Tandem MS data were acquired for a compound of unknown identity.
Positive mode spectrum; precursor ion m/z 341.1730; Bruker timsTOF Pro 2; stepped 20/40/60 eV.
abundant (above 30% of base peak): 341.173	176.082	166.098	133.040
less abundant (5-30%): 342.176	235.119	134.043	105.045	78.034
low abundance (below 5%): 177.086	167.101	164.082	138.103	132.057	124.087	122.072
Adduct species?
[M+H]+
Determine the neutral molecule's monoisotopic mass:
340.1648
Parent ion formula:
C17H21N6O2+
Peak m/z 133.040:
C7H5N2O+
MolecularFormula:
C17H20N6O2
Does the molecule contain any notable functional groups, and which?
amide; aniline nitrogen; nitrile; morpholine; pyrimidine
2D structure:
CN(C)c1nccc(C2CN(C(=O)c3cc(C#N)cn3C)CCO2)n1
